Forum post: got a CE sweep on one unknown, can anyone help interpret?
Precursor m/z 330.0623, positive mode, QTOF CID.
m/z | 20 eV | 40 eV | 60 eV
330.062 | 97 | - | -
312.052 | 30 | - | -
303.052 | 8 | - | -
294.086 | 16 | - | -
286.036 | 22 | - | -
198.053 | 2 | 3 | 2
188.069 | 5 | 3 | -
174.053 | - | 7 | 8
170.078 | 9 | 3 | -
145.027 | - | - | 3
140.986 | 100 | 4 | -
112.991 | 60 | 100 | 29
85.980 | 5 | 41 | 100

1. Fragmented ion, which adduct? [M+H]+
2. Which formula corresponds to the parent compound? C14H11ClF3N3O
3. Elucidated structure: CCN(C(=O)c1ncncc1Cl)c1ccc(C(F)(F)F)cc1
